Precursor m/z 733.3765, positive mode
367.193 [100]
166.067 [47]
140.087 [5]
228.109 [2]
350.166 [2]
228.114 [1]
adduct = [2M+H]+
formula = C21H23FN4O
precursor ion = C42H47F2N8O2+
fragments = 367.193 C21H24FN4O+; 166.067 C9H9FNO+; 140.087 C8H11FN+
smiles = Cc1ccc(C)c(-n2ncc(NC(=O)c3ccc(N(C)C)cc3F)c2C)c1
instrument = Bruker timsTOF Pro 2
collision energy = 60 eV
ccs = 289.1
